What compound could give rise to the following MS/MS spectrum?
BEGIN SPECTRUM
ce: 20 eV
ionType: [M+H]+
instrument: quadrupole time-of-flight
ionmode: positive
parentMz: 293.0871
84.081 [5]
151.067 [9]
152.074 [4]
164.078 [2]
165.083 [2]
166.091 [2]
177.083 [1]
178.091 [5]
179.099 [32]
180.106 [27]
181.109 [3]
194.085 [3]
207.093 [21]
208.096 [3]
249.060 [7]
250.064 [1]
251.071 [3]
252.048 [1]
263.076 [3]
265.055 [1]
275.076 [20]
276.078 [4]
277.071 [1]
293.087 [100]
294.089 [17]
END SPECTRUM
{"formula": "C13H13FN4OS", "groups": "amide, aniline nitrogen, benzene ring, aryl fluoride", "smiles": "CN1CCCN(C(=O)c2cnsn2)c2cc(F)ccc21"}
